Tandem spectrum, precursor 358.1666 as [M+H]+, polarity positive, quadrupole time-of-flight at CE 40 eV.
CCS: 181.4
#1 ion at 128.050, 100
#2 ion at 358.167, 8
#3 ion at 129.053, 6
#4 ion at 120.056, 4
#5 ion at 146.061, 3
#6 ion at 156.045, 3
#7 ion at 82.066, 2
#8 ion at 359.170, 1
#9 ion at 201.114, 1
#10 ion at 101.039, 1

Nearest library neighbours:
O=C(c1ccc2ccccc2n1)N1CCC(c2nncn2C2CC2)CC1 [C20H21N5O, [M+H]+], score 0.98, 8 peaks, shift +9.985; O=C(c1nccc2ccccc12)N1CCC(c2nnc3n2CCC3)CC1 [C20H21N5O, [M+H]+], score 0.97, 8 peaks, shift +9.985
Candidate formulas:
C21H19N5O (+1.0 ppm), C11H25FN5O5P (+4.5 ppm), C16H19F4N5 (+4.7 ppm); 53 CHNOPSFCl formulas within 10 ppm
What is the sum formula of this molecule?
C21H19N5O
Report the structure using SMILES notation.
O=C(c1ccc2ccccc2n1)N1CCC(c2nnc3ccccn23)CC1
